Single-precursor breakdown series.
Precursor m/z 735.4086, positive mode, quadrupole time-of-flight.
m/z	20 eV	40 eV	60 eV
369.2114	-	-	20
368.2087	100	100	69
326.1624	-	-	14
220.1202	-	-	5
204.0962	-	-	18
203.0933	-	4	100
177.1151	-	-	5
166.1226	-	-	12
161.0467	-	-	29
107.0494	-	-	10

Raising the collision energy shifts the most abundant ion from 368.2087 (C20H26N5O2+) to 203.0933 (C10H11N4O+).
Adduct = [2M+H]+
Fragments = 368.2087 C20H26N5O2+, 326.1624 C17H20N5O2+, 203.0933 C10H11N4O+, 166.1226 C10H16NO+, 161.0467 C7H5N4O+, 107.0494 C7H7O+
Formula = C20H25N5O2
Smiles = CC(CCc1ccc(O)cc1)NC(=O)Nc1cnc2c(cnn2C(C)C)c1
